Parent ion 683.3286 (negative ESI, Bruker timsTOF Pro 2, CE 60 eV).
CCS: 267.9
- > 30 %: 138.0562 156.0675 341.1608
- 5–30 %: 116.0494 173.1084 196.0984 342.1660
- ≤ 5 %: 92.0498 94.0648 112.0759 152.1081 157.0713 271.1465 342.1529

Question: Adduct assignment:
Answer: [2M-H]-
Question: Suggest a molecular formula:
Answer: C18H22N4O3
Question: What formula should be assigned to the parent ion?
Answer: C36H43N8O6-
Question: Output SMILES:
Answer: c1ccc(-n2cc(C(C)(C)NC(=O)C3CCC(C(=O)O)C3)nn2)cc1
